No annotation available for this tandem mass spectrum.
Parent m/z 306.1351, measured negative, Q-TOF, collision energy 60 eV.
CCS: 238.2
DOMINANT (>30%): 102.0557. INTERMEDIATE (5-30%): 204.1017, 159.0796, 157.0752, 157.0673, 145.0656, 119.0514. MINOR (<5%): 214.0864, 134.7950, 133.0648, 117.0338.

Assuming [M-H]-, what neutral mass results? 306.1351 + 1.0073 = 307.1424 Da.
10 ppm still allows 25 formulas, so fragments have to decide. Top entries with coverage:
C16H21NO5 +1.3 ppm, 99%
C17H17N5O -3.0 ppm, 99%
C14H18FN5O2 -6.8 ppm, 99%
Spectrum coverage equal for C16H21NO5 and C17H17N5O. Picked C16H21NO5, +1.3 ppm, RDBE 7.
Consistent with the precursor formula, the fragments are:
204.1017 C12H14NO2-, loss of C4H6O3
159.0796 C11H11O-, loss of C5H9NO4
157.0752 C7H11NO3-, loss of C9H9O2
157.0673 C11H9O-, loss of C5H11NO4
145.0656 C10H9O-, loss of C6H11NO4
119.0514 C8H7O-, loss of C8H13NO4
102.0557 C4H8NO2-, loss of C12H12O3
Rough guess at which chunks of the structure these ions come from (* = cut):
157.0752 *CCC(=O)N(CC)CC(=O)O
102.0557 *N(CC)CC(=O)O
The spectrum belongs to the C16H21NO5 compound CCN(CC(=O)O)C(=O)CCc1ccc2c(c1)OCCCO2.
